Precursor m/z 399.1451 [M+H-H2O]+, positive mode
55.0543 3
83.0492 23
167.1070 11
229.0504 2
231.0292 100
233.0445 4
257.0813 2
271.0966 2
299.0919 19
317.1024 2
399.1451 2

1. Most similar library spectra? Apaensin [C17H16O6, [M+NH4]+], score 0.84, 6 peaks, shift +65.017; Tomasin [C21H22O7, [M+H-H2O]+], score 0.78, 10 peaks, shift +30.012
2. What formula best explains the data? C22H24O8
3. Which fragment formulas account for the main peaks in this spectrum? 299.0919 C17H15O5+; 231.0292 C12H7O5+; 83.0492 C5H7O+
4. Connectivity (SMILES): c1(OC)c2ccoc2c(OCC(OC(=O)C(C)=CC)C(C)(C)O)c2oc(=O)ccc12
5. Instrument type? Orbitrap ID-X
6. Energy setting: NCE 20%
